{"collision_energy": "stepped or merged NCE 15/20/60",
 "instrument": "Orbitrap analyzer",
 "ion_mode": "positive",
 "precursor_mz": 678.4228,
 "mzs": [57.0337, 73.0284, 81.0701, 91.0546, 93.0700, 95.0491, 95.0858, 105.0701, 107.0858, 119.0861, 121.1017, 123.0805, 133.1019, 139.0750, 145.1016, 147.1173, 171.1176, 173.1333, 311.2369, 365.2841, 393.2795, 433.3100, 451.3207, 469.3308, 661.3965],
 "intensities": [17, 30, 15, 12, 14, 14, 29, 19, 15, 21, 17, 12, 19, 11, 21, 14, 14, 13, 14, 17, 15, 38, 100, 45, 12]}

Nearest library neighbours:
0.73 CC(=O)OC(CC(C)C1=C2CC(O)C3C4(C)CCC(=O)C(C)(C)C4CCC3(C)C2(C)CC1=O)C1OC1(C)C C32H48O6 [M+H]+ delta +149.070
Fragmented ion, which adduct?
[M+NH4]+
Suggest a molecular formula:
C37H56O10
Class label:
Steroids and steroid derivatives / Cycloartanols and derivatives
Biosynthetic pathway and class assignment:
Terpenoids; Triterpenoids
Groups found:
ester, alcohol, glycoside, epoxide, steroid-type tetracycle
Give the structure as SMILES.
CC(=O)OC1CC23CC24CCC(OC2OCC(O)C(O)C2O)C(C)(C)C4CCC3C2(C)CC3OC4(CC(C)C3C12C)OCC1(C)OC14
Substance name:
26-Deoxyactein
From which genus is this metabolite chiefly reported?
Actaea
